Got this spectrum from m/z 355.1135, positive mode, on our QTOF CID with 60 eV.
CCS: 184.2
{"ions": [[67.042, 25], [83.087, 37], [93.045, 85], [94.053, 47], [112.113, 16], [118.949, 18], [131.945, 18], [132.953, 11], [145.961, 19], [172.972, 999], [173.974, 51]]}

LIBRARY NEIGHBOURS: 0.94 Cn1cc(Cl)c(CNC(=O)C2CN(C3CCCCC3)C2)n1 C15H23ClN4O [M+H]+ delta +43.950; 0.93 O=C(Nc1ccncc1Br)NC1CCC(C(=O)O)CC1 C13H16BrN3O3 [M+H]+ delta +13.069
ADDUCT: [M+H]+
FORMULA: C15H23BrN4O
FRAGMENTS: 172.972 C5H6BrN2+; 94.053 C5H6N2+; 93.045 C5H5N2+; 83.087 C6H11+
SMILES: Cn1cc(Br)c(CNC(=O)C2CN(C3CCCCC3)C2)n1
